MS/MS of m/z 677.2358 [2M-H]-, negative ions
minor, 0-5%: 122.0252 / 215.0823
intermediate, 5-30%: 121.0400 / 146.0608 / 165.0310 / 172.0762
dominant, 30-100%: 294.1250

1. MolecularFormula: C18H17N3O4
2. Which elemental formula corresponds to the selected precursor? C36H33N6O8-
3. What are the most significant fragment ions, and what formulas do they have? 294.1250 C17H16N3O2-; 172.0762 C11H10NO-; 165.0310 C7H5N2O3-; 146.0608 C9H8NO-; 122.0252 C6H4NO2-; 121.0400 C6H5N2O-
4. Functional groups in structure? carboxylic acid; amide; lactam; benzene ring; pyridine
5. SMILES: CC(NC(=O)c1ccc(C(=O)O)nc1)c1ccc2c(c1)CCC(=O)N2
6. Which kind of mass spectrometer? Bruker timsTOF Pro 2
7. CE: 60 eV
8. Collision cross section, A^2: 256.8
